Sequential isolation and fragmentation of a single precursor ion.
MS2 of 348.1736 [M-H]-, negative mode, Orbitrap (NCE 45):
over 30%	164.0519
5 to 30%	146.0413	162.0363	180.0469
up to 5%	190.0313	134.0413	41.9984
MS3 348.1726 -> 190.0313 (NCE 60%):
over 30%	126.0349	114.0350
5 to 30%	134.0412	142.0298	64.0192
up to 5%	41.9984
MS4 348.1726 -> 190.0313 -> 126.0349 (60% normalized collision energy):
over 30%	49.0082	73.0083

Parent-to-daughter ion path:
C18H23FN3O3- -(C8H18N2O)-> C10H5FNO2- -(CHFO2)-> C9H4N-
{"formula": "C18H24FN3O3", "smiles": "CC1(C)CN(CCNC(=O)C2CC(=O)Nc3cc(F)ccc32)CCO1"}
